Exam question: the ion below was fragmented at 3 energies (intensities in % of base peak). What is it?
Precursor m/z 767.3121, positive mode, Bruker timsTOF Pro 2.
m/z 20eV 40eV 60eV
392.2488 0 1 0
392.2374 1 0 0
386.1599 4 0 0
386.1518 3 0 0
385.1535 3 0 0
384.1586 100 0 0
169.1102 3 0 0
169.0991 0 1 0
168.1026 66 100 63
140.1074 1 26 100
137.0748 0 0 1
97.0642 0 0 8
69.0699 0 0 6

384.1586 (C17H26N3O5S+) rules the low-energy spectrum, and 140.1074 (C8H14NO+) rules the high-energy one.
Adduct	[2M+H]+
Fragments	384.1586 C17H26N3O5S+, 168.1026 C9H14NO2+, 140.1074 C8H14NO+
Formula	C17H25N3O5S
Smiles	COc1cc(NC(=O)C(C)NC(=O)C2CCCC2)ccc1NS(C)(=O)=O
